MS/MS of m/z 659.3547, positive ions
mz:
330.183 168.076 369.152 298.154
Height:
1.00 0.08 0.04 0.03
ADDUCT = [2M+H]+
FORMULA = C18H23N3O3
FRAGMENTS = 330.183 C18H24N3O3+, 168.076 C7H10N3O2+
SMILES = COCc1nc(O)cc(N2CCC(CO)(c3ccccc3)CC2)n1
INSTRUMENT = Bruker timsTOF Pro 2
COLLISION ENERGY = stepped 20/40/60 eV
CCS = 269.9
